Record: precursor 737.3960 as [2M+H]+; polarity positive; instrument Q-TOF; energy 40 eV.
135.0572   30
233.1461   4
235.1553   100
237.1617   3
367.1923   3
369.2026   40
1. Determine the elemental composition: C19H24N6O2
2. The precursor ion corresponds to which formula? C38H49N12O4+
3. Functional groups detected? urea; pyridine; morpholine; pyrrolidine; pyrimidine
4. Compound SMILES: Cc1ccc(NC(=O)N2CCOC(c3ccnc(N4CCCC4)n3)C2)cn1
